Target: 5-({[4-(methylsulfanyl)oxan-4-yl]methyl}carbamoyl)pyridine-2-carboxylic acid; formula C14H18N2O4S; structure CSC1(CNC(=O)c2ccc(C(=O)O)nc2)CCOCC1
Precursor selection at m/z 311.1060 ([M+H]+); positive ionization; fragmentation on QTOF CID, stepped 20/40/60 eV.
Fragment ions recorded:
73.0105 10
78.0339 10
83.0491 18
97.0652 33
101.0422 29
121.0402 17
131.0529 80
149.0349 6
161.0840 10
167.0453 6
233.0920 6
236.0738 12
263.1027 8
265.1009 61
293.0957 55
311.1066 100
Ion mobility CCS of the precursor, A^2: 179.7
